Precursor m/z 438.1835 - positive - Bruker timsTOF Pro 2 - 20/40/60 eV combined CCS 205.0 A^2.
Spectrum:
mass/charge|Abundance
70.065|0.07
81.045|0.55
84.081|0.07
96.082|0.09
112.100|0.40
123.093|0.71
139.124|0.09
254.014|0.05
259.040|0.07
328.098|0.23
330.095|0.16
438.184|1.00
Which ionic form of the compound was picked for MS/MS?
[M+H]+
Exact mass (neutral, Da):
437.1749
Label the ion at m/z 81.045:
C4H5N2+
Formula:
C21H29Cl2N5O
Sum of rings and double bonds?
9
Does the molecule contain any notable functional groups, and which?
amide, tertiary amine, benzene ring, imidazole, aryl chloride
Connectivity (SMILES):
CC(C(=O)Nc1cccc(Cl)c1Cl)N1CCCN(Cc2nccn2C(C)C)CC1
Which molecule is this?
N-(2,3-dichlorophenyl)-2-(4-{[1-(propan-2-yl)-1H-imidazol-2-yl]methyl}-1,4-diazepan-1-yl)propanamide
